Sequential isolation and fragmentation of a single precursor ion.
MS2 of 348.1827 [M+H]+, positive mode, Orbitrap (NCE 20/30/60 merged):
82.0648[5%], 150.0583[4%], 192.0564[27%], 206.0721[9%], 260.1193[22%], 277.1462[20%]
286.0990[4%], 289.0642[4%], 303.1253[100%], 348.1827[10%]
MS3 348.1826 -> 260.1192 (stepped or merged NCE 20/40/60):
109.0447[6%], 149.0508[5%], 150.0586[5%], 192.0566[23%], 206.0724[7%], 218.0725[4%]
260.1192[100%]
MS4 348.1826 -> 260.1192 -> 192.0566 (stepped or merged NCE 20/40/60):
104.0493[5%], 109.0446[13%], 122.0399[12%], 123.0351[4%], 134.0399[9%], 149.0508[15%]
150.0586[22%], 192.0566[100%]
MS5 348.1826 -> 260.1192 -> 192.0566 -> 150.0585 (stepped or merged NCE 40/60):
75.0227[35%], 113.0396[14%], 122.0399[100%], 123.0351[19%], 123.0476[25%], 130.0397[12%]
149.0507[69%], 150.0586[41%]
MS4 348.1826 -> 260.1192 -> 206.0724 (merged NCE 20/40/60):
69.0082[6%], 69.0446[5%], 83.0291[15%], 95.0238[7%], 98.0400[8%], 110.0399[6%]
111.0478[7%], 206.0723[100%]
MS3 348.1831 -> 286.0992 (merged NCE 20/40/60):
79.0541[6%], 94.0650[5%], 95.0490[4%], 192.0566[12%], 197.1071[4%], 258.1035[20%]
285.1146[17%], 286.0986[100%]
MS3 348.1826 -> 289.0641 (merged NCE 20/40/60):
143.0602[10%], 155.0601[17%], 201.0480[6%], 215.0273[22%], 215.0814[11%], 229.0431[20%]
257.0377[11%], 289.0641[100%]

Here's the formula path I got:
C17H23FN5O2+ -(C3H8N2O)-> C14H15FN3O+ -(C5H8)-> C9H7FN3O+ -(CNO)-> C8H7FN2+
C17H23FN5O2+ -(C3H8N2O)-> C14H15FN3O+ -(C4H6)-> C10H9FN3O+
C17H23FN5O2+ -(C2H10N2)-> C15H13FN3O2+
- Which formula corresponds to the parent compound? C17H22FN5O2
- Tentative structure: C1CN(C(=O)NCC)CCC1Cc1n[nH]c(=O)n1-c1ccccc1F
